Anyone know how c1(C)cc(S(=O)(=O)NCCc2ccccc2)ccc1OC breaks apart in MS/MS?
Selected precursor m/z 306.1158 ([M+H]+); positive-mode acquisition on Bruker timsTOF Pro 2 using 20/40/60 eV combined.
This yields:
(77.039, 38)
(91.054, 100)
(105.034, 11)
(105.070, 98)
(106.042, 14)
(121.065, 42)
(137.060, 23)
(185.028, 88)
Ion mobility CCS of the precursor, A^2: 168.1
